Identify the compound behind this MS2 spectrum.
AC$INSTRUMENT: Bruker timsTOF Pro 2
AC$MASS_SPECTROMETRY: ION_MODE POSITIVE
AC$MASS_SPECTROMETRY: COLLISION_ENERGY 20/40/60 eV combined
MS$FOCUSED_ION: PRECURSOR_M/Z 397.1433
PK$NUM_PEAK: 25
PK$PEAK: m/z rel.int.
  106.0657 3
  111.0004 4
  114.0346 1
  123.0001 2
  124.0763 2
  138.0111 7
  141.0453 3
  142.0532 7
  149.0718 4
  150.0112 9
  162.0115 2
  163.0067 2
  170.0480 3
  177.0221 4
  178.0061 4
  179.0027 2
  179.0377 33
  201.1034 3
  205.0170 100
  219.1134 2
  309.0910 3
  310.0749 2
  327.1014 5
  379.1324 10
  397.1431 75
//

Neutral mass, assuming [M+H]+: 397.1433 - 1.0073 = 396.1360 Da.
formula_candidates=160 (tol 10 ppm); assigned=C21H21ClN4O2; error=+1.8 ppm; rdbe=13
With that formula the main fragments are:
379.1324 C21H20ClN4O+, loss of water (H2O)
327.1014 C17H16ClN4O+, loss of C4H6O
205.0170 C10H6ClN2O+, loss of C11H16N2O
179.0377 C9H8ClN2+, loss of C12H14N2O2
177.0221 C9H6ClN2+, loss of C12H16N2O2
142.0532 C9H6N2+, loss of C12H16ClN2O2
111.0004 C6H4Cl+, loss of C15H18N4O2
Interpreted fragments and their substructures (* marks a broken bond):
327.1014 *Nc1cccc(NC(=O)c2cnn(-c3ccccc3Cl)c2)c1C
205.0170 *C(=O)c1cnn(-c2ccccc2Cl)c1
179.0377 *c1cnn(-c2ccccc2Cl)c1
177.0221 *c1cnn(-c2ccccc2Cl)c1
It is N-(3-butanamido-2-methylphenyl)-1-(2-chlorophenyl)-1H-pyrazole-4-carboxamide, C21H21ClN4O2; SMILES string CCCC(=O)Nc1cccc(NC(=O)c2cnn(-c3ccccc3Cl)c2)c1C.
